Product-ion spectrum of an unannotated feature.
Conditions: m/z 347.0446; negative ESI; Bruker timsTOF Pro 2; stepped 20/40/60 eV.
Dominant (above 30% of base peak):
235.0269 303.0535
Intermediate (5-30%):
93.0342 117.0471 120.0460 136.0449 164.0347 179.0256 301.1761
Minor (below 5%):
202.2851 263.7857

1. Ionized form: [M-H]-
2. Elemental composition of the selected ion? C16H12ClN2O5-
3. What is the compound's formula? C16H13ClN2O5
4. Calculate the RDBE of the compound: 11
5. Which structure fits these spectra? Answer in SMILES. O=C(O)c1ccc(C(=O)NC2CCN(c3ccccc3Cl)C2=O)o1
